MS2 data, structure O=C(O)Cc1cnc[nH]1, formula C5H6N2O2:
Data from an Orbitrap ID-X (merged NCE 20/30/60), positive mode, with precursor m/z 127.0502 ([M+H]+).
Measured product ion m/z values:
MAJOR (30-100%): m/z 81.045 [C4H5N2+]
MODERATE (5-30%): m/z 54.034, 127.050 [C5H7N2O2+]
